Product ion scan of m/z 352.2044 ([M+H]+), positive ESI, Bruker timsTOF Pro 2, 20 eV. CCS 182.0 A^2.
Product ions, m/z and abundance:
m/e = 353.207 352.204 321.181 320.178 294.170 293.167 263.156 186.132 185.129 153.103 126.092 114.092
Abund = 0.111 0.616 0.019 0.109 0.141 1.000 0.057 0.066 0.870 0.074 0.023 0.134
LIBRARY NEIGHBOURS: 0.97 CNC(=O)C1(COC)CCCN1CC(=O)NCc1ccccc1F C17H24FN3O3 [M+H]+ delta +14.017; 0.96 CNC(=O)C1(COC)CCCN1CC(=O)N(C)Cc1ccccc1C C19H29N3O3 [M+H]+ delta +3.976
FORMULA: C18H26FN3O3
FRAGMENTS: 320.178 C17H23FN3O2+, 293.167 C16H22FN2O2+, 263.156 C15H20FN2O+, 185.129 C9H17N2O2+, 114.092 C6H12NO+
NEUTRAL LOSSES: CH4O (methanol) to 320.178
RDBE: 7
SMILES: COCC1(C(=O)NC)CCCN1CC(=O)N(C)Cc1ccccc1F
